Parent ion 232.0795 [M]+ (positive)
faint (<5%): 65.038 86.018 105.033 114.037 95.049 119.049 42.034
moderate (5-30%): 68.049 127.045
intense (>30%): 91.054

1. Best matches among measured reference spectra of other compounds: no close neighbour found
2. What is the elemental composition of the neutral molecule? C13H14NOS+
3. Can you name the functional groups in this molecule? ketone; benzene ring; thiazole
4. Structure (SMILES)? Cc1sc[n+](CC(=O)c2ccccc2)c1C
5. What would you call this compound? Alagebrium
6. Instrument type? Orbitrap ID-X
7. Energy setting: 60% (normalized)
